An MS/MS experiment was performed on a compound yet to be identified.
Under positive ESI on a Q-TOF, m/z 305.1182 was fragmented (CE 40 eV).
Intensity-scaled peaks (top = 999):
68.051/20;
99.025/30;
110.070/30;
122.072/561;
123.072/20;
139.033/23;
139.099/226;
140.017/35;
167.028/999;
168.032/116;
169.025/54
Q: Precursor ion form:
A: [M+H]+
Q: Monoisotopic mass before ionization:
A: 304.1106
Q: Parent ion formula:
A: C13H17N6OS+
Q: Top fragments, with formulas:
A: 167.028 C7H7N2OS+, 139.099 C6H11N4+, 122.072 C6H8N3+
Q: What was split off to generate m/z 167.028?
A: C6H10N4
Q: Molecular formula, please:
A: C13H16N6OS
Q: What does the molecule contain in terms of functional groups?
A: urea, thiazole
Q: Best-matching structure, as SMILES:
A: n1c(C2CC2)n[nH]c1CNC(=O)Nc1nc2c(s1)CCC2
Q: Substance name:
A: 1-{4H,5H,6H-cyclopenta[d][1,3]thiazol-2-yl}-3-[(3-cyclopropyl-1H-1,2,4-triazol-5-yl)methyl]urea
